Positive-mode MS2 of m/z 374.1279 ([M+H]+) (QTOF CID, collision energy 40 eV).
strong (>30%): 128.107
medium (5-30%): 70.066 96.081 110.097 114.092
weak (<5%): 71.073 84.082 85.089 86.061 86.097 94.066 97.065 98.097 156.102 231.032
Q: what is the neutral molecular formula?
C19H20ClN3O3
Major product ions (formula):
128.107 C7H14NO+, 114.092 C6H12NO+, 110.097 C7H12N+, 96.081 C6H10N+, 70.066 C4H8N+
Deduced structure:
c12c(Cl)cc(C)cc1c(=O)c(C#N)cn2CC(=O)N1CC(C)OC(C)C1
What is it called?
8-chloro-1-[2-(2,6-dimethylmorpholin-4-yl)-2-oxoethyl]-6-methyl-4-oxo-1,4-dihydroquinoline-3-carbonitrile
